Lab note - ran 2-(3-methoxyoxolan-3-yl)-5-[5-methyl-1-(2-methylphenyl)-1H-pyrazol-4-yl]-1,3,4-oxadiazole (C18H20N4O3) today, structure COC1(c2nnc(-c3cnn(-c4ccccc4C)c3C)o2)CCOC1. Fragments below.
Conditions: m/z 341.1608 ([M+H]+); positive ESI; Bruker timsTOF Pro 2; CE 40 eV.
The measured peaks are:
101.0602 (36), 169.0776 (7), 182.0720 (100), 196.0872 (15), 197.0955 (41), 199.0880 (60), 239.0932 (9), 241.1087 (16)
